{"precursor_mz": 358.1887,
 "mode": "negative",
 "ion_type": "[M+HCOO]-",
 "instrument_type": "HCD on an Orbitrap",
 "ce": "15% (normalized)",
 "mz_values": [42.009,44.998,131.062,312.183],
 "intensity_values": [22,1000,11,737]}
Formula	C17H23N5O
Fragments	312.183 C17H22N5O-
Smiles	Cc1ccc(-n2nnnc2CNC(=O)CCC2CCCC2)cc1
